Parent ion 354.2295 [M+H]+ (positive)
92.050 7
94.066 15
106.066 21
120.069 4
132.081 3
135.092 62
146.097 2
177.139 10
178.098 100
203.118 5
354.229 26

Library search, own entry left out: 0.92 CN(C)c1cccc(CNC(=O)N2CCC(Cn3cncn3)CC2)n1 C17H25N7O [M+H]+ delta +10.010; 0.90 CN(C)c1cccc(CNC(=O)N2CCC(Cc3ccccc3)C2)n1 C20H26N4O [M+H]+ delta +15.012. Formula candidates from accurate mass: C20H27N5O (+1.9 ppm), C18H32N3O2P (-2.8 ppm), C20H35NS2 (+3.2 ppm), C17H37ClNO2P (-8.0 ppm), C14H32ClN5O3 (+8.1 ppm); 22 CHNOPSFCl formulas within 10 ppm. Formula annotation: C20H27N5O. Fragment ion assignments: 203.118 C12H15N2O+, 178.098 C9H12N3O+, 177.139 C11H17N2+, 135.092 C8H11N2+, 120.069 C7H8N2+, 106.066 C7H8N+, 94.066 C6H8N+, 92.050 C6H6N+. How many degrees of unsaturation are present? 10. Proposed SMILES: CN(C)c1cccc(CNC(=O)N2CCC(Cc3cccnc3)CC2)n1. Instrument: Bruker timsTOF Pro 2. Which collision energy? stepped 20/40/60 eV. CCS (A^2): 182.4.
